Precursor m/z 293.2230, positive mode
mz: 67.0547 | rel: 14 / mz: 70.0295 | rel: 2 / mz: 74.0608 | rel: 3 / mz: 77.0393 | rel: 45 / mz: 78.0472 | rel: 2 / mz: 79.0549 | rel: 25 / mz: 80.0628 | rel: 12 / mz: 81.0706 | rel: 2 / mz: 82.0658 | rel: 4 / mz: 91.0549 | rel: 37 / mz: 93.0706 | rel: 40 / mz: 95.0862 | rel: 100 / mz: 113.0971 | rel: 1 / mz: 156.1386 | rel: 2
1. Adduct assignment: [M+H]+
2. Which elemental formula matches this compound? C17H28N2O2
3. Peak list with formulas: 95.0862 C7H11+; 93.0706 C7H9+; 91.0549 C7H7+; 82.0658 C5H8N+; 80.0628 C6H8+; 79.0549 C6H7+; 77.0393 C6H5+; 67.0547 C5H7+
4. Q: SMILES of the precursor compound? O=C(NC(C1CC1)C1CC1)N1CCOC2(CCCCC2)C1
5. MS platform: Bruker timsTOF Pro 2
6. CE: 60 eV
7. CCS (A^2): 173.2
